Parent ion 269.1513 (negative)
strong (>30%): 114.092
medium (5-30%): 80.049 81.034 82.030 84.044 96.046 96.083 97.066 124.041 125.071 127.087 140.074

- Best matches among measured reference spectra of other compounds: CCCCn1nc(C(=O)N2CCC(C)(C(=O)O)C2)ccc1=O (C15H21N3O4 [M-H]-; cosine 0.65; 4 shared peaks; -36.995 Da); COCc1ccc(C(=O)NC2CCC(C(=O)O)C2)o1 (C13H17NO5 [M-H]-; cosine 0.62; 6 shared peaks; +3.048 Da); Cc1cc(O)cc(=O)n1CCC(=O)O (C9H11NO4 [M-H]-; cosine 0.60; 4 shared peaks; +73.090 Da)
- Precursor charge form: [M-H]-
- State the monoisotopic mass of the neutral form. 270.1580
- Which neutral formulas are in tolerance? C13H22N2O4 (+2.3 ppm), C8H23ClN6O2 (+5.5 ppm), C7H23N6O3P (+6.1 ppm), C14H23FN2S (+7.3 ppm), C13H23ClN4 (-9.4 ppm); 13 CHNOPSFCl formulas within 10 ppm
- What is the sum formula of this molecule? C13H22N2O4
- Calc. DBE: 4
- Assigned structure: CN1CC(NC(=O)CC(C)(C)CC(=O)O)CCC1=O
- MS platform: Bruker timsTOF Pro 2
- Energy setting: 60 eV
